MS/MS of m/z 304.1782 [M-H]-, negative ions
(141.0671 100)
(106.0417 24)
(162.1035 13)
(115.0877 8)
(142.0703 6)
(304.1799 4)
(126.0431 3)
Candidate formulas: C15H23N5O2 (+1.0 ppm), C12H24FN5O3 (-2.8 ppm), C14H28ClN3O2 (-5.0 ppm), C10H23F4N5O (+5.3 ppm), C14H27NO6 (+5.4 ppm); 10 CHNOPSFCl formulas within 10 ppm. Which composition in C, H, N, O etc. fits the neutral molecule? C15H23N5O2. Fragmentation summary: 162.1035 C9H12N3-, 141.0671 C6H9N2O2-, 106.0417 C5H4N3-. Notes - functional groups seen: amide, nitrile, urea. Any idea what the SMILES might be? CCNC(=O)C(C)NC(=O)Nc1cc(C#N)cn1C(C)(C)C. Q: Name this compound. 2-{[(1-tert-butyl-4-cyano-1H-pyrrol-2-yl)carbamoyl]amino}-N-ethylpropanamide. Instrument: Bruker timsTOF Pro 2. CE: stepped 20/40/60 eV. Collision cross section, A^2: 180.3.
